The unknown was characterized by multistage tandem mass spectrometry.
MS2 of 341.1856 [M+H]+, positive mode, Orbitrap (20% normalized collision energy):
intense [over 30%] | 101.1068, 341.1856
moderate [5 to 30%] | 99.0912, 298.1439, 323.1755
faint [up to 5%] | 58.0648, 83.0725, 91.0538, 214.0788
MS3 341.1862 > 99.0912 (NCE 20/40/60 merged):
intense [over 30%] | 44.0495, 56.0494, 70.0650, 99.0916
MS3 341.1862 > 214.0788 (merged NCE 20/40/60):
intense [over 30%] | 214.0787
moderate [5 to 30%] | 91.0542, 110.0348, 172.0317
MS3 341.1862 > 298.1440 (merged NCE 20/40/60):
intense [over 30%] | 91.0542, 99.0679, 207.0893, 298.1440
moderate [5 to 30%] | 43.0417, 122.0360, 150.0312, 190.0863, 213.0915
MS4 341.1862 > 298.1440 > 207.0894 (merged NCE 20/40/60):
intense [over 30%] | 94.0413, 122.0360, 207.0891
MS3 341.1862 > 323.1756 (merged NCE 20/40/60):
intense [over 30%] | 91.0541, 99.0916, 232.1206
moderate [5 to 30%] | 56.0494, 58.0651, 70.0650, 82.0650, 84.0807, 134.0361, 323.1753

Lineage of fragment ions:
C20H25N2O3+ -(C15H14O3)-> C5H11N2+
C20H25N2O3+ -(C2H5N)-> C18H20NO3+ -(C7H7)-> C11H13NO3+
C20H25N2O3+ -(H2O)-> C20H23N2O2+
1. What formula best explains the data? C20H24N2O3
2. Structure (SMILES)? O=C(COc1ccc(OCc2ccccc2)cc1)N1CCCNCC1
